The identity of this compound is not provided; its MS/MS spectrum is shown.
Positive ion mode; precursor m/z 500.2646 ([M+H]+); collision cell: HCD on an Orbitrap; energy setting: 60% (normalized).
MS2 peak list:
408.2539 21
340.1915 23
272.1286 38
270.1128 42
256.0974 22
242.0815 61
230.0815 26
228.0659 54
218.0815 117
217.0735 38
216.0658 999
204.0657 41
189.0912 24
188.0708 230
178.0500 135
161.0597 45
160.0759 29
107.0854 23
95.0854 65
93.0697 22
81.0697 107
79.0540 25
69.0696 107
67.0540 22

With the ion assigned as [M+H]+, the free molecule has mass 500.2646 - 1.0073 = 499.2573.
Formula: C28H37NO7, +0.6 ppm, RDBE 11 (one of 78 candidates at 5 ppm).
Interpretation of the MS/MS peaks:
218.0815 C12H12NO3+, loss of C16H26O4
216.0658 C12H10NO3+, loss of C16H28O4
188.0708 C11H10NO2+, loss of C17H28O5
178.0500 C9H8NO3+, loss of C19H30O4
95.0854 C7H11+, loss of C21H27NO7
81.0697 C6H9+, loss of C22H29NO7
69.0696 C5H9+, loss of C23H29NO7; prenyl cation
Fragment-to-structure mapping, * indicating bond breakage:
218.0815 *C(C)=CCc1c(O)cc2c(c1O)CN(*)C2=O
216.0658 *C(C)=CCc1c(O)cc2c(c1O)CN(*)C2=O
178.0500 *Cc1c(O)cc2c(c1O)CN(*)C2=O
95.0854 *CCC=C(C)CC*
Output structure N1(C(CCC(=O)O)C(=O)O)Cc2c(cc(O)c(CC=C(C)CCC=C(C)CCC=C(C)C)c2O)C1=O, formula C28H37NO7.
Chemical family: Organic acids and derivatives > Carboxylic acids and derivatives > Amino acids, peptides, and analogues
